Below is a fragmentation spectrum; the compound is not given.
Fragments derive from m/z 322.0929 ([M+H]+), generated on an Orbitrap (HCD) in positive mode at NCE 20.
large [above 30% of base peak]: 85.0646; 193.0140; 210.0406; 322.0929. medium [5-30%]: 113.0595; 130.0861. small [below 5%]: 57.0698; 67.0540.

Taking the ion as [M+H]+, the neutral mass is 322.0929 - 1.0073 = 321.0856 Da.
Of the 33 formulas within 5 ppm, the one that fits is C16H19NO2S2 (-0.3 ppm, RDBE 8).
Fragment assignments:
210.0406 C10H12NS2+, loss of C6H8O2
193.0140 C10H9S2+, loss of C6H11NO2
130.0861 C6H12NO2+, loss of C10H8S2
113.0595 C6H9O2+, loss of C10H11NS2
85.0646 C5H9O+, loss of C11H11NOS2
67.0540 C5H7+, loss of C11H13NO2S2
Bond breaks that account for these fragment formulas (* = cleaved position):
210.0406 *NCCc1ccc(-c2ccsc2)s1
193.0140 *CCc1ccc(-c2ccsc2)s1
130.0861 *NC(=O)C1CCOCC1
113.0595 *C(=O)C1CCOCC1
These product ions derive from O=C(NCCc1ccc(-c2ccsc2)s1)C1CCOCC1, molecular formula C16H19NO2S2.
